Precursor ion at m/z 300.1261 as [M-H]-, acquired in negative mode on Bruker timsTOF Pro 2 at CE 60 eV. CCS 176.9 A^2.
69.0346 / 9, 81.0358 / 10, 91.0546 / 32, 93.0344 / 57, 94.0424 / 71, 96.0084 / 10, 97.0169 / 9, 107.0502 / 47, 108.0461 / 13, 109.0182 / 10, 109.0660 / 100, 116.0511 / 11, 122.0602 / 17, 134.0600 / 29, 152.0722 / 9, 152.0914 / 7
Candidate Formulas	C11H21F2NO6 (-1.1 ppm), C14H23NO4S (-4.7 ppm), C17H19NO4 (+6.5 ppm), C15H19N5S (-9.1 ppm), C9H18F3N5O3 (-9.3 ppm); 29 CHNOPSFCl formulas within 10 ppm
Formula	C17H19NO4
Rdbe	9
Smiles	CC(C)c1occc1C(=O)NCCc1ccc(C(=O)O)cc1
